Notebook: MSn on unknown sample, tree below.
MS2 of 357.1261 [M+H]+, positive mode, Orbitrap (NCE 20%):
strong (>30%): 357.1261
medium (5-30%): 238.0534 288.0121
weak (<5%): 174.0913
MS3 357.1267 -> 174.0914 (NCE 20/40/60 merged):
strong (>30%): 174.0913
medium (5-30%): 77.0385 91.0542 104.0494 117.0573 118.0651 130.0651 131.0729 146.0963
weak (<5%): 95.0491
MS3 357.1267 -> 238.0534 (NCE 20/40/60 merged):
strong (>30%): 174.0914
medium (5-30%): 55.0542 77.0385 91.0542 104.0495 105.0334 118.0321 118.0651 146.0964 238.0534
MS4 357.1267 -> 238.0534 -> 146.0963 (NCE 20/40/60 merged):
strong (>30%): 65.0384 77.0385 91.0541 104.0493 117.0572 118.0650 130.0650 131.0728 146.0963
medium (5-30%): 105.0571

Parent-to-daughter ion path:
C19H21N2O3S+ -(C8H9N)-> C11H12NO3S+
Formula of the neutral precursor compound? C19H20N2O3S. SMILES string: O=C(c1ccc(S(=O)(=O)N2CCCC2)cc1)N1CCc2ccccc21.
